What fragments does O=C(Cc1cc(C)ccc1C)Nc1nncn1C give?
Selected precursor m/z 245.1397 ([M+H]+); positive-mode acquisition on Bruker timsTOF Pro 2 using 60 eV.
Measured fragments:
+ [below 5%]: 71.060; 93.069; 102.048. ++ [5-30%]: 77.039; 104.063; 103.055; 115.055; 117.070; 78.048; 79.056; 65.039. +++ [above 30% of base peak]: 91.055; 99.068; 119.087.
